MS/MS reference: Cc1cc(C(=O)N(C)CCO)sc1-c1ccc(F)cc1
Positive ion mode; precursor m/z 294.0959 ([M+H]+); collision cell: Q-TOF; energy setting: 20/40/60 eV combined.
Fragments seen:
127.055 0.05;
145.045 0.02;
146.053 0.12;
147.061 0.48;
191.034 0.03;
219.028 1.00;
294.096 0.07
Ion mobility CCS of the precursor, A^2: 168.8
